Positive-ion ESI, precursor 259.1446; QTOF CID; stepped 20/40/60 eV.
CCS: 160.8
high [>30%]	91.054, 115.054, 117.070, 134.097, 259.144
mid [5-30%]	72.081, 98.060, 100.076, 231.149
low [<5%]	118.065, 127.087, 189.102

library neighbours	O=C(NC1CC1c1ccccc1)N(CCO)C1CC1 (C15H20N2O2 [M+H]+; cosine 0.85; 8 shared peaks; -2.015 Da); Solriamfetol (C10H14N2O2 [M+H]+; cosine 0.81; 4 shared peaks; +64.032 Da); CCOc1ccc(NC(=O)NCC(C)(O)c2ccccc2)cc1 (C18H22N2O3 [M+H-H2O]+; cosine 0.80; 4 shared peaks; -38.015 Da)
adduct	[M+H-NH3]+
neutral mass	275.1634
formula	C15H21N3O2
diagnostic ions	91.054 = benzyl/tropylium
rdbe	7
smiles	CC(C)(CNC(=O)NC1CC1c1ccccc1)C(N)=O
